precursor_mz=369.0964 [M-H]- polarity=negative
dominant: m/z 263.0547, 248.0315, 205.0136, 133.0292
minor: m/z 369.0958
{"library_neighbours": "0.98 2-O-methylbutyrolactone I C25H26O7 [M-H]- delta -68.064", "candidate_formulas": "C18H24Cl2N2S (-0.1 ppm), C13H23O10P (+2.1 ppm), C20H18O7 (-4.3 ppm); 63 CHNOPSFCl formulas within 5 ppm", "formula": "C20H18O7", "fragments": "263.0547 C13H11O6-; 248.0315 C12H8O6-; 205.0136 C10H5O5-; 133.0292 C8H5O2-", "rdbe": "12", "class": "Fatty Acyls / Fatty acid esters", "name": "2-O-methylbutyrolactone II", "smiles": "COC(=O)C1(Cc2ccc(O)cc2)OC(=O)C(OC)=C1c1ccc(O)cc1", "main_family": "Trichocomaceae", "instrument": "Orbitrap ID-X", "collision_energy": "NCE 15/20/60 merged"}
